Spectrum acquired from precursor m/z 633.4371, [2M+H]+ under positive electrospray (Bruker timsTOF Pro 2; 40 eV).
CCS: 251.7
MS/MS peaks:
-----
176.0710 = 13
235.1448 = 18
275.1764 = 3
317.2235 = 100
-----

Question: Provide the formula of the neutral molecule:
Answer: C19H28N2O2
Question: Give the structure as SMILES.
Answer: CC(=O)NCc1cccc(C(=O)N(C(C)C)C2CC(C)(C)C2)c1
